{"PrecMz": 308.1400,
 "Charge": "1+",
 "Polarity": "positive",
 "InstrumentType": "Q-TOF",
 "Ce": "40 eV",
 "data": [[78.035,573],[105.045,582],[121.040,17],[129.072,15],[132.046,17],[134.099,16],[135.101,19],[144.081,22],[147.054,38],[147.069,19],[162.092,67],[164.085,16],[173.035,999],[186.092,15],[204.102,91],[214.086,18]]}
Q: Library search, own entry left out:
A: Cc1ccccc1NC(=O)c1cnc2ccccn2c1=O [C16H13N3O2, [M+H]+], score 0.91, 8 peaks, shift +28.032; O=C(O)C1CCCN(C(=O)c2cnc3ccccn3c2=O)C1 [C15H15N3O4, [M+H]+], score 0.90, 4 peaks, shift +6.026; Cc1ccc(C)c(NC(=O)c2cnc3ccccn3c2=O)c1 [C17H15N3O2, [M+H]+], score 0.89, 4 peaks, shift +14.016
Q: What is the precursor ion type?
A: [M+H]+
Q: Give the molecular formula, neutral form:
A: C18H17N3O2
Q: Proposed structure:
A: Cc1cc(C)cc(N(C)C(=O)c2cnc3ccccn3c2=O)c1
Q: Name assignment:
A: N-(3,5-dimethylphenyl)-N-methyl-4-oxo-4H-pyrido[1,2-a]pyrimidine-3-carboxamide
